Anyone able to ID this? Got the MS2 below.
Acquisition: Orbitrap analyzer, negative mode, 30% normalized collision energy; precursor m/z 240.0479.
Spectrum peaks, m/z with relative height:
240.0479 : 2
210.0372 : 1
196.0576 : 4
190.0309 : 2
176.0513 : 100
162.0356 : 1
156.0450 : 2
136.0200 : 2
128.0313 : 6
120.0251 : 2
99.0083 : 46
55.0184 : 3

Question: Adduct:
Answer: [M-H]-
Question: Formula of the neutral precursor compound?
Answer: C11H9F2NO3
Question: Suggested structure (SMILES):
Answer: O=C(O)C1CC(=O)N(c2ccc(F)cc2F)C1
